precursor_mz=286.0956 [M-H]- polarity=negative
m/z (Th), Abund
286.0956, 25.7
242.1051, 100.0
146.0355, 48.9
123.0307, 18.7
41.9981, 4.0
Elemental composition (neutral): C13H13N5O3
Top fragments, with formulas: 242.1051 C12H12N5O-; 146.0355 C7H4N3O-; 41.9981 CNO-
Assigned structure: O=C(Nc1nnc(C)n1C1CC1)c1ccc(C(=O)O)nc1
Instrument: Orbitrap ID-X
Which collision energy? stepped or merged NCE 15/20/60
